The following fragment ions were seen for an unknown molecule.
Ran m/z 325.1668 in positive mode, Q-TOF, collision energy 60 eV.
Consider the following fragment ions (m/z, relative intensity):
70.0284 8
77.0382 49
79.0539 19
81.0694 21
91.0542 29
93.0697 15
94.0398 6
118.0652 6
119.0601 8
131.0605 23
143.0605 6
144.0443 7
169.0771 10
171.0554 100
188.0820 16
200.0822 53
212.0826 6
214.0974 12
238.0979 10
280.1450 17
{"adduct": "[M+H]+", "formula": "C18H20N4O2", "smiles": "NC(=O)C1C2CCCC2CN1c1nccc(Oc2ccccc2)n1"}
